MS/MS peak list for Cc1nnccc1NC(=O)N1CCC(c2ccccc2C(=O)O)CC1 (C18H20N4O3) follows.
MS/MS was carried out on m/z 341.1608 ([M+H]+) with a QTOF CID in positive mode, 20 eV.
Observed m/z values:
111.0559, 5 "C5H7N2O+"; 136.0513, 48 "C6H6N3O+"; 143.0864, 3 "C11H11+"; 171.0814, 5 "C12H11O+"; 188.1078, 7 "C12H14NO+"; 189.0917, 2 "C12H13O2+"; 206.1182, 100 "C12H16NO2+"; 214.0872, 3 "C13H12NO2+"; 232.0975, 11 "C13H14NO3+"; 341.1613, 78 "C18H21N4O3+"
